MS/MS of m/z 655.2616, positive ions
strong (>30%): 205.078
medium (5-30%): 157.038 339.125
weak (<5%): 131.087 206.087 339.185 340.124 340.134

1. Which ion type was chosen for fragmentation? [2M+Na]+
2. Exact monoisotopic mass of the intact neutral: 316.1358
3. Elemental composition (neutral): C16H20N4OS
4. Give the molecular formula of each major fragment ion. 339.125 C16H20N4NaOS+; 205.078 C9H14N2NaS+; 157.038 C7H6N2NaO+
5. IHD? 9
6. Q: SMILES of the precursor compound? Cc1nc2c(s1)CCCC2CNC(=O)Nc1cnccc1C
7. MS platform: Bruker timsTOF Pro 2
8. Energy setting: 60 eV
9. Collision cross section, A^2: 249.3
